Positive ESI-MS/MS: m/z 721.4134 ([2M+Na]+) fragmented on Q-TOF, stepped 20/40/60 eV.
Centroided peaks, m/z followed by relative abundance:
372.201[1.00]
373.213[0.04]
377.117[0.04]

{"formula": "C17H27N5O3"}
